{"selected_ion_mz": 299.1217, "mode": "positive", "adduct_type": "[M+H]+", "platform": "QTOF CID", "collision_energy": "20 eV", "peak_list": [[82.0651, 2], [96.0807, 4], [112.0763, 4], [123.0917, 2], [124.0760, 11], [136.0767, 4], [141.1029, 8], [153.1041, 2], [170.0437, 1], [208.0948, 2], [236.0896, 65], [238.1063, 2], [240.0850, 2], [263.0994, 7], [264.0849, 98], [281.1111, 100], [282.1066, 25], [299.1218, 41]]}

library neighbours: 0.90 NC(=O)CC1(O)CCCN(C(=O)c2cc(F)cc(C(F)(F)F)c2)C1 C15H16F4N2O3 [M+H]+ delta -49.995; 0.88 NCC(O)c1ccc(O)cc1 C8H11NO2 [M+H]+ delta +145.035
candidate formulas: C11H17F3N2O4 (+1.3 ppm), C15H23O2PS (-4.1 ppm), C16H23ClOS (-4.7 ppm), C11H23ClN2O3S (+8.8 ppm); 39 CHNOPSFCl formulas within 10 ppm
formula: C11H17F3N2O4
precursor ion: C11H18F3N2O4+
fragments: 281.1111 C11H16F3N2O3+, 264.0849 C11H13F3NO3+, 236.0896 C10H13F3NO2+, 141.1029 C7H13N2O+, 124.0760 C7H10NO+
rdbe: 3
smiles: NC(=O)CC1(O)CCCN(C(=O)COCC(F)(F)F)C1
